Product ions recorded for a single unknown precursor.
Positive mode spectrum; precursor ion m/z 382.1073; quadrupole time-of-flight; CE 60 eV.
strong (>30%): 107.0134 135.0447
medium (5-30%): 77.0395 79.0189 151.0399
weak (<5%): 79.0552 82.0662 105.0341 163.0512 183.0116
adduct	[M+H]+
diagnostic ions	77.0395 = phenyl
formula	C16H19N3O6S
groups	sulfonamide; benzene ring
smiles	Cc1noc(C2CCC(CNS(=O)(=O)c3ccc4c(c3)OCCO4)O2)n1
